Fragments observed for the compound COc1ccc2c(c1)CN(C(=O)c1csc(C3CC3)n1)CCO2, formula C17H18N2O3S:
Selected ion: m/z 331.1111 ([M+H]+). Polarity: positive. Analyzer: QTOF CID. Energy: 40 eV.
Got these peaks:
strong (>30%): 195.0592 [C9H11N2OS+] 152.0182 [C7H6NOS+] 151.0331 [C7H7N2S+]
medium (5-30%): 124.0225 [C6H6NS+]
weak (<5%): 170.0280 123.0019 [C5H3N2S+] 97.0114
Ion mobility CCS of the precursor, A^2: 177.2
